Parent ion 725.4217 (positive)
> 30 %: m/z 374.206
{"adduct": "[2M+Na]+", "formula": "C18H29N3O4", "fragments": "374.206 C18H29N3NaO4+", "instrument": "Bruker timsTOF Pro 2", "collision_energy": "stepped 20/40/60 eV", "ccs": "272.3"}
